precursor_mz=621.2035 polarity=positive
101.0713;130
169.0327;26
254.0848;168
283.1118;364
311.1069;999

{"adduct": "[2M+H]+", "formula": "C14H18N2O4S", "fragments": "254.0848 C12H16NO3S+, 101.0713 C4H9N2O+", "groups": "amide; lactam; sulfone; benzene ring; piperazine", "smiles": "c1(C)cc(S(=O)(=O)CC(=O)N2CCNC(=O)C2)ccc1C", "instrument": "Bruker timsTOF Pro 2", "collision_energy": "40 eV", "ccs": "236.5"}
